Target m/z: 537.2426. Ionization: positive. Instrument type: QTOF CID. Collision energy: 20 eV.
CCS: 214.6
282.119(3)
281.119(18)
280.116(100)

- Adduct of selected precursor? [2M+Na]+
- Mass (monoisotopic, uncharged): 257.1263
- Identify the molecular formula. C12H19NO5
- For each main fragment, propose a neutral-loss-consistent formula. 280.116 C12H19NNaO5+
